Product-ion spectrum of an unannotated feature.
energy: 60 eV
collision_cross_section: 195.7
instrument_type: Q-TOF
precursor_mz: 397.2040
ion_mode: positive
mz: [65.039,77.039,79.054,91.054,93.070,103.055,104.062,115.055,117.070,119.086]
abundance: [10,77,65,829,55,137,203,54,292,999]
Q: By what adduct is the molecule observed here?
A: [M+H]+
Q: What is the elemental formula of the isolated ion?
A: C22H26FN4O2+
Q: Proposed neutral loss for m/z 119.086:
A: C13H15FN4O2
Q: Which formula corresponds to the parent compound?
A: C22H25FN4O2
Q: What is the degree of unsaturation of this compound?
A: 12
Q: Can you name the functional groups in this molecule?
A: amide; methoxy; benzene ring; aryl fluoride
Q: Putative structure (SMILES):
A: CCc1ccc(Cn2nnc(C(=O)NCCc3ccc(F)c(OC)c3)c2C)cc1
